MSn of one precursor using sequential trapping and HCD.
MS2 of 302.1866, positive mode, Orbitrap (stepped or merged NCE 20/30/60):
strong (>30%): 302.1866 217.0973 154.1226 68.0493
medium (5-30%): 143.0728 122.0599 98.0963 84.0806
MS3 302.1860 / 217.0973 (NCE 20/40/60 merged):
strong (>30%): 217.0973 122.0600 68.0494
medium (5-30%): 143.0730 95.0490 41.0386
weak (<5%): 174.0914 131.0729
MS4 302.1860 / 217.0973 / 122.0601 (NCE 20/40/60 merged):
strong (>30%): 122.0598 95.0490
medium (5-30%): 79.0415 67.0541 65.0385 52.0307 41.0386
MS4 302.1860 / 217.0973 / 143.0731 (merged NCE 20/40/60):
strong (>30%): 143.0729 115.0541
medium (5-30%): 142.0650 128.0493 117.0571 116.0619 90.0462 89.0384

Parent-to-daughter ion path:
C17H24N3O2+, minus C5H11N gives C12H13N2O2+, minus C5H5NO gives C7H8NO+
1. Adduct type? [M+H]+
2. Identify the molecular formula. C17H23N3O2
3. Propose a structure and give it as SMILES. COc1ccc(NC(=O)NCC#CCN2CCCCC2)cc1
